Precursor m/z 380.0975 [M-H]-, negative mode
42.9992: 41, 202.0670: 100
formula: C19H17BClN3O3
smiles: CC1(C)OB(O)c2cc(NC(=O)c3ccc(-n4cccn4)cc3Cl)ccc21
instrument: Orbitrap ID-X
collision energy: NCE 60
